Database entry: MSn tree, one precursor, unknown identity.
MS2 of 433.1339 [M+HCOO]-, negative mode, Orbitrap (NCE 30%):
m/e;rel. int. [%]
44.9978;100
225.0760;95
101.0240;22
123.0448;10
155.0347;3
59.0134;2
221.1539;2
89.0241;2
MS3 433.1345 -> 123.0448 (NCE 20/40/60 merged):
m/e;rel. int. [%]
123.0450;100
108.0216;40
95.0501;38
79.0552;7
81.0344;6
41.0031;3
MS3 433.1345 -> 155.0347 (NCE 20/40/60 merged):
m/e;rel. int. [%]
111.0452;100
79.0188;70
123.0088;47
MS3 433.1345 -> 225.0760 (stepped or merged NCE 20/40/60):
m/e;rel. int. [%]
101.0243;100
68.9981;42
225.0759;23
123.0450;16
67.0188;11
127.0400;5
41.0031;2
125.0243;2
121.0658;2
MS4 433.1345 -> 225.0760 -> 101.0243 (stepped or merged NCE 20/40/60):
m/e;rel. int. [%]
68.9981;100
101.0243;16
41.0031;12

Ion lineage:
C18H25O12- -(C11H18O10)-> C7H7O2-
C18H25O12- -(C11H18O8)-> C7H7O4-
C18H25O12- -(C7H12O7)-> C11H13O5- -(C7H8O2)-> C4H5O3-
What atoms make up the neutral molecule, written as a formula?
C17H24O10
Ontology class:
Prenol lipids / Terpene glycosides
Pathway, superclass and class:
Terpenoids / Monoterpenoids
What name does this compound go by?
7-Ketologanin
What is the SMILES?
C12CC(=O)C(C)C1C(OC1OC(CO)C(O)C(O)C1O)OC=C2C(=O)OC
